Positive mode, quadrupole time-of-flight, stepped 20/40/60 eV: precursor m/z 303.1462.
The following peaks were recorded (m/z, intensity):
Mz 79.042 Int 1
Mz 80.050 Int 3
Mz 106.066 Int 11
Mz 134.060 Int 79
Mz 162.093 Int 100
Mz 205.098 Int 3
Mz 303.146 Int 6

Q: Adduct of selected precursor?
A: [M+H]+
Q: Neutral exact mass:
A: 302.1379
Q: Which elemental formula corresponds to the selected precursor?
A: C15H19N4O3+
Q: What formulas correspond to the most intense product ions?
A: 162.093 C10H12NO+, 134.060 C8H8NO+, 106.066 C7H8N+
Q: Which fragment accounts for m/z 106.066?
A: C7H8N+
Q: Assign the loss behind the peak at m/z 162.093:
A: C5H7N3O2
Q: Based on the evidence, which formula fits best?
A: C15H18N4O3
Q: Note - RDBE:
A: 9
Q: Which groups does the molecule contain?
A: urea; pyridine
Q: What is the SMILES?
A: Cc1conc1NC(=O)NC1CCCOC1c1ccncc1
